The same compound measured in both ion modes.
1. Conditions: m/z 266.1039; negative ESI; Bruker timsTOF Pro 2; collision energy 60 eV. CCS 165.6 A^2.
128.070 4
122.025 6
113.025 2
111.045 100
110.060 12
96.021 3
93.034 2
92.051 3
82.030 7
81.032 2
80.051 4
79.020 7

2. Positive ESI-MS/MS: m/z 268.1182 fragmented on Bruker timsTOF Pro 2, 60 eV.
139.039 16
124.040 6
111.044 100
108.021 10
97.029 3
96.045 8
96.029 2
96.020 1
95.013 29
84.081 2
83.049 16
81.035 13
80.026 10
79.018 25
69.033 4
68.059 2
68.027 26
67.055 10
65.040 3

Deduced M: 267.1112 from 266.1039 as [M-H]-, 267.1109 from 268.1182 as [M+H]+.
Molecular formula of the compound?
C13H17NO5
Assigned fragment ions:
from the [M+H]+ precursor, 111.044 C6H7O2+; 95.013 C5H3O2+; 83.049 C5H7O+; 79.018 C5H3O+; 68.027 C4H4O+
Proposed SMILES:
COCc1ccc(C(=O)NC2CCC(C(=O)O)C2)o1
What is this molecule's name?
(1S,3R)-3-[5-(methoxymethyl)furan-2-amido]cyclopentane-1-carboxylic acid
